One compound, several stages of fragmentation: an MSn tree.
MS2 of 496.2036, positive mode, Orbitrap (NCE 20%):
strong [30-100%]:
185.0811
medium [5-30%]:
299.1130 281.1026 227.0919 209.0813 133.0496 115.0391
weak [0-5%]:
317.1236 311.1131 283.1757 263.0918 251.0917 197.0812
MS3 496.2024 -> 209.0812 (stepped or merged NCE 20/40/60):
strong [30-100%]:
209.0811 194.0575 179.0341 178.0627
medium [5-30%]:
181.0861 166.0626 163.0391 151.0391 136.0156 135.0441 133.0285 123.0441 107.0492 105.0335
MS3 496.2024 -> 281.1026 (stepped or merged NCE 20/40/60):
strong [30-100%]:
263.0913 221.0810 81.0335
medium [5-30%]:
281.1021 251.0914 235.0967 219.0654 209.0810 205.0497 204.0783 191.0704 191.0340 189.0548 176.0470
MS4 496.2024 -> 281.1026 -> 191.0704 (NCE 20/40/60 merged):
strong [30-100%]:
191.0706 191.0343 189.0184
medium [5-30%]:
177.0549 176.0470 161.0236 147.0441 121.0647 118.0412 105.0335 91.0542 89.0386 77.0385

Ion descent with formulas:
C20H34NO13+ -(C9H21NO9)-> C11H13O4+
C20H34NO13+ -(C6H17NO7)-> C14H17O6+ -(C3H6O3)-> C11H11O3+
Question: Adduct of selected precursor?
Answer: [M+NH4]+
Question: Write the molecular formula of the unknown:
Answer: C20H30O13
Question: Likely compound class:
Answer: Organooxygen compounds / Carbohydrates and carbohydrate conjugates
Question: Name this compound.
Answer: Kelampayoside A
Question: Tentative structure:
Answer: COc1cc(OC2OC(COC3OCC(O)(CO)C3O)C(O)C(O)C2O)cc(OC)c1OC
Question: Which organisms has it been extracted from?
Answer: Nauclea orientalis, Betula maximowicziana, Betula ermanii and 2 more
